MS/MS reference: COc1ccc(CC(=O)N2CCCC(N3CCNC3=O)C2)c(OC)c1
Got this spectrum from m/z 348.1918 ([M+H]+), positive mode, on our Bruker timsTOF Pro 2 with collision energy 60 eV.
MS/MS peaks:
65.0390:0.02 C5H5+,
77.0391:0.20 C6H5+,
84.0812:0.68 C5H10N+,
89.0389:0.04 C7H5+,
91.0545:0.41 C7H7+,
106.0417:0.07 C5H4N3+,
120.0814:0.07 C8H10N+,
121.0653:1.00 C8H9O+,
151.0760:0.33 C9H11O2+,
153.1032:0.03 C8H13N2O+,
170.1288:0.04 C8H16N3O+
CCS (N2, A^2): 179.3
